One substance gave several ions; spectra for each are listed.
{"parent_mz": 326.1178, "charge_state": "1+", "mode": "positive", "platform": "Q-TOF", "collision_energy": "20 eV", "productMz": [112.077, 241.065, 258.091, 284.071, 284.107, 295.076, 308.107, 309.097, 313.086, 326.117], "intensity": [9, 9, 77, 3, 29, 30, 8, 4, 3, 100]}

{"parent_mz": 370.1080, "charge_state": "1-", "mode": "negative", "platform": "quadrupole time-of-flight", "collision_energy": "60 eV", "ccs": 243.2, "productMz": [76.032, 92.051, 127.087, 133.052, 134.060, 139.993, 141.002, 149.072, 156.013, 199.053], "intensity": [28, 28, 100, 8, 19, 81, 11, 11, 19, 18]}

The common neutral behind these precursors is 325.1105 from 326.1178 as [M+H]+; 325.1098 from 370.1080 as [M+HCOO]-.
What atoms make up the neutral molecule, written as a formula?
C14H19N3O4S
MS2 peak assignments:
from the [M+H]+ precursor, 295.076 C13H15N2O4S+, 284.107 C12H18N3O3S+, 258.091 C10H16N3O3S+, 241.065 C10H13N2O3S+, 112.077 C6H10NO+
Which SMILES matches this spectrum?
c1cc(C(=O)NC)ccc1S(=O)(=O)N1CCNC(=O)CC1C
